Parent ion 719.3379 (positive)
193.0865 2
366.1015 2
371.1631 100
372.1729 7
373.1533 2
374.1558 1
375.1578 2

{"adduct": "[2M+Na]+", "neutral_mass": "348.1732", "formula": "C16H24N6OS", "precursor_ion": "C32H48N12NaO2S2+", "fragments": "371.1631 C16H24N6NaOS+", "smiles": "CCc1nnc(CNC2CC(=O)N(C)C2c2c(C)nn(C)c2C)s1", "instrument": "Bruker timsTOF Pro 2", "collision_energy": "stepped 20/40/60 eV", "ccs": "270.4"}
